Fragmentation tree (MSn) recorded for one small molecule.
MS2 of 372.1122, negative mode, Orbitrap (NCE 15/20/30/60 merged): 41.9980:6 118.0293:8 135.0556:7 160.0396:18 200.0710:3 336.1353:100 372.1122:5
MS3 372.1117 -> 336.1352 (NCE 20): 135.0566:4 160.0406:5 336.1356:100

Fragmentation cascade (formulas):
C19H19ClN3O3- -(ClH)-> C19H18N3O3-
{"adduct": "[M+Cl]-", "formula": "C19H19N3O3", "smiles": "Cc1ccc(C(=O)NCCCNc2cc(=O)oc3ccccc23)cn1", "name": "6-methyl-N-{3-[(2-oxo-2H-chromen-4-yl)amino]propyl}nicotinamide"}
